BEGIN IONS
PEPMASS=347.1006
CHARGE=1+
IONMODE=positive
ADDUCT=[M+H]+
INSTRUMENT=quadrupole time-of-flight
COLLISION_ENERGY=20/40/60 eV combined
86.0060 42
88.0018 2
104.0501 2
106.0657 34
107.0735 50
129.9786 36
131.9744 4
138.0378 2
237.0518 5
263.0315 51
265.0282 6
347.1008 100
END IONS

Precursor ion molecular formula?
C16H19N4OS2+
MolecularFormula:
C16H18N4OS2
Key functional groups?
nitrile, urea, benzene ring, thiazole
Candidate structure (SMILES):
Cc1csc(Sc2ccc(NC(=O)NCC(C)C#N)c(C)c2)n1
What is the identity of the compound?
3-(2-cyano-2-methylethyl)-1-{2-methyl-4-[(4-methyl-1,3-thiazol-2-yl)sulfanyl]phenyl}urea
